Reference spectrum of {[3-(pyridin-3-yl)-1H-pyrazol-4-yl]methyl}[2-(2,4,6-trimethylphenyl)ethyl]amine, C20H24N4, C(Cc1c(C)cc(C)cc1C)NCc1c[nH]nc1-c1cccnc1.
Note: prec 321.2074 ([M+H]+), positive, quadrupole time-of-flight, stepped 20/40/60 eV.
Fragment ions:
<p m="91.054" h="7"/> "C7H7+",<p m="105.070" h="7"/> "C8H9+",<p m="117.058" h="43"/>,<p m="119.086" h="11"/> "C9H11+",<p m="130.066" h="21"/>,<p m="131.063" h="16"/>,<p m="132.081" h="11"/>,<p m="147.117" h="36"/> "C11H15+",<p m="158.072" h="43"/> "C9H8N3+",<p m="160.088" h="70"/> "C9H10N3+",<p m="321.208" h="100"/> "C20H25N4+"
